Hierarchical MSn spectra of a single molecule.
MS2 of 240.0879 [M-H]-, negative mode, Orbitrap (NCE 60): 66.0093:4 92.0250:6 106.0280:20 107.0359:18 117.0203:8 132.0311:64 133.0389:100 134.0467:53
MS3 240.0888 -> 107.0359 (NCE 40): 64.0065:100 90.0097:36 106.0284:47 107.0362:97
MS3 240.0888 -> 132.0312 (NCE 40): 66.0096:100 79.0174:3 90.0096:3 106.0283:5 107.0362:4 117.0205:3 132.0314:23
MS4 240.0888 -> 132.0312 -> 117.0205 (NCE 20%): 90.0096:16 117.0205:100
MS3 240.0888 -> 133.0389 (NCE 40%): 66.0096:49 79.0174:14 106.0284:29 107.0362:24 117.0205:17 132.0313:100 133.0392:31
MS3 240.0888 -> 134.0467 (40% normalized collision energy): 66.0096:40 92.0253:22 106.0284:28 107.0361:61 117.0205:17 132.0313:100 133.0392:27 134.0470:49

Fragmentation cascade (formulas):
C12H10N5O- -(C7H8O)-> C5H2N5- -(HN)-> C5HN4-
C12H10N5O- -(C7H7O)-> C5H3N5-
C12H10N5O- -(C7H6O)-> C5H4N5-
Formula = C12H11N5O
Class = Imidazopyrimidines / Purines and purine derivatives
Smiles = Oc1cccc(CNc2ncnc3nc[nH]c23)c1
